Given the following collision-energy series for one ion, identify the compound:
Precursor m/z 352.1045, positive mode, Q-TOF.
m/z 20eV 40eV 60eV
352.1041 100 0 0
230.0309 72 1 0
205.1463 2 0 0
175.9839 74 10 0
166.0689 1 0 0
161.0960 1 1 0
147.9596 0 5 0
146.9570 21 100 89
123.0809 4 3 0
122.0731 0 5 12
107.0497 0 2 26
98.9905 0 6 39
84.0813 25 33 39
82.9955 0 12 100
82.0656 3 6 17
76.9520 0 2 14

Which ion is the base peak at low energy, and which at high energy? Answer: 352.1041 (C17H22NO3S2+) and 82.9955 (C4H3S+), respectively.
adduct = [M+H]+
fragments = 230.0309 C9H12NO2S2+; 175.9839 C5H6NO2S2+; 146.9570 C4H3O2S2+; 122.0731 C8H10O+; 107.0497 C7H7O+; 84.0813 C5H10N+; 82.9955 C4H3S+; 82.0656 C5H8N+
formula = C17H21NO3S2
smiles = Cc1ccc(OC2CCN(S(=O)(=O)c3ccsc3)CC2)cc1C
